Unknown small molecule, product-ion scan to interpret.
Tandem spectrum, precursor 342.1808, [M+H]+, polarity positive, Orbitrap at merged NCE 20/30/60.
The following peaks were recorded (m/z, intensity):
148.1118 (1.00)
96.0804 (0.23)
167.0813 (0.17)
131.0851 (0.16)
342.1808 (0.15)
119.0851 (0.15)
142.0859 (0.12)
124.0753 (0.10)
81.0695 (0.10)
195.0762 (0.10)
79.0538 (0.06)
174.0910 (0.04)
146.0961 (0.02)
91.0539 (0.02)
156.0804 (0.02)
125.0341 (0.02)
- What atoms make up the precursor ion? C19H24N3O3+
- Which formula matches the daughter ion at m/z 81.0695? C6H9+
- Name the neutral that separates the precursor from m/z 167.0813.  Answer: C11H13NO
- Neutral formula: C19H23N3O3
- Enter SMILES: Cc1cccc2c1CCN(C(=O)C1CCC3(CC1)NC(=O)NC3=O)C2
